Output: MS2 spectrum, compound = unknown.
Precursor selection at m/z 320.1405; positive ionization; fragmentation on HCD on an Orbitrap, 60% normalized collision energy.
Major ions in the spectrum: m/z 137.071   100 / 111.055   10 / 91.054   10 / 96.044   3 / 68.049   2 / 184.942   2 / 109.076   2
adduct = [M+H]+
neutral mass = 319.1332
fragments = 137.071 C7H9N2O+; 111.055 C5H7N2O+; 91.054 C7H7+
formula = C16H18FN3O3
groups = amide, benzene ring, aryl fluoride
smiles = c1cc(OCCNC(=O)C(C)n2nc(C)ccc2=O)ccc1F
